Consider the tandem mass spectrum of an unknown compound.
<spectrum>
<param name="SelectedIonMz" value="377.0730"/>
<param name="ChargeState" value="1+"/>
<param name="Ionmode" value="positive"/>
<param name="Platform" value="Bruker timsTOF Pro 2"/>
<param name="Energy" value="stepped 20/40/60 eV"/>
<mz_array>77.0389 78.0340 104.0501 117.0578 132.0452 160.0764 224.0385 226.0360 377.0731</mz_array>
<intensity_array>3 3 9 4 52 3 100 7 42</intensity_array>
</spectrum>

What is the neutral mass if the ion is [M+H]+? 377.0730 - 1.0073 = 376.0657 Da.
10 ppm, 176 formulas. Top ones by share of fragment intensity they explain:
C15H12N4O8 +0.6 ppm, 100%
C21H10F2N2O3 -0.6 ppm, 100%
C18H17ClN2O3S +2.3 ppm, 100%
Tied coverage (C18H17ClN2O3S / C15H12N4O8). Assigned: C18H17ClN2O3S | +2.3 ppm | RDBE 11
Subformula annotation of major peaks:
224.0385 C10H10NO3S+, loss of C8H8ClN
132.0452 C8H6NO+, loss of C10H12ClNO2S
117.0578 C8H7N+, loss of C10H11ClNO3S
104.0501 C7H6N+, loss of C11H12ClNO3S
77.0389 C6H5+, loss of C12H13ClN2O3S; phenyl
Pieces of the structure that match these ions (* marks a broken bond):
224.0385 *C(=O)c1ccc(N2CCCS2(=O)=O)cc1
117.0578 *c1cccc2c1CCN2*
77.0389 *c1ccc(*)cc1
The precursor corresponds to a C18H17ClN2O3S species with structure O=C(c1ccc(N2CCCS2(=O)=O)cc1)N1CCc2c(Cl)cccc21.
